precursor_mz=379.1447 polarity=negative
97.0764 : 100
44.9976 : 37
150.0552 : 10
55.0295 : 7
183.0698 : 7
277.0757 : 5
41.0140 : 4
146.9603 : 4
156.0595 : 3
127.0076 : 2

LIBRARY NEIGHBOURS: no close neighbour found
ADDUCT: [M+HCOO]-
FORMULA: C16H22N4O2S
SMILES: CCCCn1c(CNC(=O)c2ccc(OC)cc2)nnc1SC
INSTRUMENT: Orbitrap ID-X
COLLISION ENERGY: NCE 60%
